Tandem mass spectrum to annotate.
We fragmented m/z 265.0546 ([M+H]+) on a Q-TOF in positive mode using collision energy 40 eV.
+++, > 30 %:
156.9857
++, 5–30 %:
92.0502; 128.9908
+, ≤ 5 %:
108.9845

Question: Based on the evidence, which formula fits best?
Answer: C13H10ClFN2O
Question: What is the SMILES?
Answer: O=C(NCc1ccccn1)c1ccc(Cl)cc1F
